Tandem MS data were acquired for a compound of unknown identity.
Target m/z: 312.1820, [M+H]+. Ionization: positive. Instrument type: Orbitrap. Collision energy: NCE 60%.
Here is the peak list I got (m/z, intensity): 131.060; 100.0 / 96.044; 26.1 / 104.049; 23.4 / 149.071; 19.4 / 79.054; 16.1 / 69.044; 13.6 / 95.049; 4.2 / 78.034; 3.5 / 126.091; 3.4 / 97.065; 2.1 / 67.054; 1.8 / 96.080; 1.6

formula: C17H21N5O
smiles: OC1CC(Cn2cccn2)CC1NCc1cc2ccccn2n1
